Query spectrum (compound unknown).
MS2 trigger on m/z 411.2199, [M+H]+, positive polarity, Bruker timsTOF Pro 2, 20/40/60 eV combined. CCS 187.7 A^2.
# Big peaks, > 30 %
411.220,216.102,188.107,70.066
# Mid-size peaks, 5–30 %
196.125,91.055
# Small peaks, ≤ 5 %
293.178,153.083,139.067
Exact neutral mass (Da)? 410.2118. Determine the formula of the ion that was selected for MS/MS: C23H28FN4O2+. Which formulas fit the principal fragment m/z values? 293.178 C15H22FN4O+, 216.102 C13H14NO2+, 196.125 C10H15FN3+, 188.107 C12H14NO+, 153.083 C8H10FN2+, 91.055 C7H7+, 70.066 C4H8N+. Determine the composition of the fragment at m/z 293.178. C15H22FN4O+. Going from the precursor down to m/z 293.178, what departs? C8H6O. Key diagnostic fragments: 91.055 = benzyl/tropylium; 70.066 = pyrrolinium (proline/pyrrolidine immonium). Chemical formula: C23H27FN4O2. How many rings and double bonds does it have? 12. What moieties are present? amide, benzene ring, pyridine, pyrrolidine, aryl fluoride. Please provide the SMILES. O=C(C1CCCN1C(=O)Cc1ccccc1)N1CCCN(c2ncccc2F)CC1.
